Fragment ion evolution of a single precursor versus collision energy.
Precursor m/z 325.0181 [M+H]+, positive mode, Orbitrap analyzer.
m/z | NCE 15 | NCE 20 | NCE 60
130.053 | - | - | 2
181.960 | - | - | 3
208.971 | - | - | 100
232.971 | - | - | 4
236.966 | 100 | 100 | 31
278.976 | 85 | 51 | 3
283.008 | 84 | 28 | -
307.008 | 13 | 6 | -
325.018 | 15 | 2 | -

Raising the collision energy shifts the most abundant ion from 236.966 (C9H6BrN2O+) to 208.971 (C8H6BrN2+).
{"fragments": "307.008 C13H12BrN2O2+; 283.008 C11H12BrN2O2+; 278.976 C11H8BrN2O2+; 236.966 C9H6BrN2O+; 208.971 C8H6BrN2+", "formula": "C13H13BrN2O3", "smiles": "CCOC(=O)c1[nH]c2ccc(Br)cc2c1NC(C)=O"}
